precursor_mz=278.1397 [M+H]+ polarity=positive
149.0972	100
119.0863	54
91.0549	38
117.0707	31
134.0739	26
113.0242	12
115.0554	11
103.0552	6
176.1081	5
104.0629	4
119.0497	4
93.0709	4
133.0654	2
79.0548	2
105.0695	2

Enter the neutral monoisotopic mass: 277.1314
Possible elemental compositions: C8H19N7O2S (+1.2 ppm), C15H19NO4 (+3.7 ppm), C13H16FN5O (-5.3 ppm), C10H20ClN5O2 (+6.8 ppm), C16H20FNS (+8.6 ppm); 16 CHNOPSFCl formulas within 10 ppm
Elemental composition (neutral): C15H19NO4
Top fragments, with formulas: 149.0972 C10H13O+, 134.0739 C9H10O+, 119.0863 C9H11+, 117.0707 C9H9+, 91.0549 C7H7+
Marker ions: 91.0549 = benzyl/tropylium
Count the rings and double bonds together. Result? 7
Please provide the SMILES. COc1cc(CCNC(=O)C2CC2C(=O)O)ccc1C
Instrument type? Bruker timsTOF Pro 2
Which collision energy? 40 eV
CCS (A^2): 166.2
